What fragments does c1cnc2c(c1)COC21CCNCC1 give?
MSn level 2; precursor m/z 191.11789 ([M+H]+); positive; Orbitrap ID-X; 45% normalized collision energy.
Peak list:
```text
- 119.07272	2 (C8H9N+)
- 132.08062	2 (C9H10N+)
- 134.05985	4 (C8H8NO+)
- 144.08056	11 (C10H10N+)
- 147.06761	9 (C9H9NO+)
- 162.09111	100 (C10H12NO+)
- 191.11768	8 (C11H15N2O+)
```
